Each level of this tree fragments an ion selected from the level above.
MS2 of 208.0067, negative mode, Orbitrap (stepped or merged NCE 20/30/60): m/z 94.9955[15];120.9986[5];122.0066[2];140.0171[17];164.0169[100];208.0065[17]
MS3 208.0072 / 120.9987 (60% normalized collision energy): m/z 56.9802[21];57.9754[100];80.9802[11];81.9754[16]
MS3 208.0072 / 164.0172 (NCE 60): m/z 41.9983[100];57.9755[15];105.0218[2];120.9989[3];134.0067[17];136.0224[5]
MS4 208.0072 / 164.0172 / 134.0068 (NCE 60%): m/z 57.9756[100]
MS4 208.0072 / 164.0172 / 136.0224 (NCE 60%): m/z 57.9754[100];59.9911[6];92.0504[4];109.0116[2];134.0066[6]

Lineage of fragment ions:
C9H6NO3S-, minus C3H3O3 gives C6H3NS-
C9H6NO3S-, minus CO2 gives C8H6NOS-, minus CH2O gives C7H4NS-
C9H6NO3S-, minus CO2 gives C8H6NOS-, minus CO gives C7H6NS-
Question: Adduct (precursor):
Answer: [M-H]-
Question: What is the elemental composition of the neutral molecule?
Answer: C9H7NO3S
Question: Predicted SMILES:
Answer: O=C1CSc2ccc(C(=O)O)cc2N1
